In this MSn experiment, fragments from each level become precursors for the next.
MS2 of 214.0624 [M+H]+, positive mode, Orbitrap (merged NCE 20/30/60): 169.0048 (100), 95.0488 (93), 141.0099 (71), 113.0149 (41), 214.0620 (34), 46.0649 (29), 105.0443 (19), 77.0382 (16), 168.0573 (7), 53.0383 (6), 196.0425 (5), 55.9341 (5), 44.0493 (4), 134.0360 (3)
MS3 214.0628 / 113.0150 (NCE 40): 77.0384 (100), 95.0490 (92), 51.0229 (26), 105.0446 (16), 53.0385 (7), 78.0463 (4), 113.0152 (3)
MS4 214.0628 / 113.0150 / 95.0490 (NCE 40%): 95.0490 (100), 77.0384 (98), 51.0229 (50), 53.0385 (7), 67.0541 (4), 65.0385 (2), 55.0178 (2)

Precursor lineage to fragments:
C10H13ClNO2+, minus C4H7NO2 gives C6H6Cl+
1. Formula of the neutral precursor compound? C10H12ClNO2
2. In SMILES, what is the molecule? CN(C)C(C(=O)O)c1ccc(Cl)cc1
